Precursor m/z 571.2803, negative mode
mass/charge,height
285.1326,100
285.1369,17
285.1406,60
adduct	[2M-H]-
neutral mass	286.1430
formula	C15H18N4O2
rdbe	9
instrument	Bruker timsTOF Pro 2
collision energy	40 eV
ccs	227.4
